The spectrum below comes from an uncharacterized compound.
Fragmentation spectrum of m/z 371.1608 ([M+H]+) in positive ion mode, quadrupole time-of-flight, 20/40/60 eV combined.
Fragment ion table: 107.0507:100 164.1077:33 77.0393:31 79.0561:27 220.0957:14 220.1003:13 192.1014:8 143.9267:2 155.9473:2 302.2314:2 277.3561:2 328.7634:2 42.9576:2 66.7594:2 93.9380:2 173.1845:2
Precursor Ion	C20H23N2O5+
Fragments	164.1077 C10H14NO+, 107.0507 C7H7O+, 79.0561 C6H7+, 77.0393 C6H5+
Formula	C20H22N2O5
Groups	amide, benzene ring
Smiles	CCN(CC(=O)Nc1ccc2c(c1)OCCO2)C(=O)COc1ccccc1
Name	N-{[(2,3-dihydro-1,4-benzodioxin-6-yl)carbamoyl]methyl}-N-ethyl-2-phenoxyacetamide
